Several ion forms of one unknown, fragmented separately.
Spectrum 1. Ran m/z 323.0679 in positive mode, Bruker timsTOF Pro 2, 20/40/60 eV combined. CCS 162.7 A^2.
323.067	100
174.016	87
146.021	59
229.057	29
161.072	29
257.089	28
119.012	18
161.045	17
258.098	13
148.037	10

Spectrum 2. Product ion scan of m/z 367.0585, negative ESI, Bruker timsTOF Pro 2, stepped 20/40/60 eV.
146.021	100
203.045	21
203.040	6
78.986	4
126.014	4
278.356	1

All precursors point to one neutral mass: 322.0606 from 323.0679 as [M+H]+; 322.0603 from 367.0585 as [M+HCOO]-.
formula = C12H13F3N2O3S
fragments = from the [M+HCOO]- precursor, 203.045 C8H6F3N2O-; 146.021 C6H3F3N-; 78.986 CH3O2S-
smiles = CN(C(=O)c1ccncc1C(F)(F)F)C1CCS(=O)(=O)C1
